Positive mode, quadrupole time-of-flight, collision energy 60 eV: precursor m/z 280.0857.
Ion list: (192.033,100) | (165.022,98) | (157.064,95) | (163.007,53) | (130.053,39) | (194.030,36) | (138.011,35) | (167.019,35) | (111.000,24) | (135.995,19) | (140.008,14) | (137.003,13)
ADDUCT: [M+H]+
FORMULA: C13H14ClN3O2
SMILES: CCOC(=O)CCNc1ncnc2cc(Cl)ccc12
NAME: ethyl 3-[(7-chloroquinazolin-4-yl)amino]propanoate
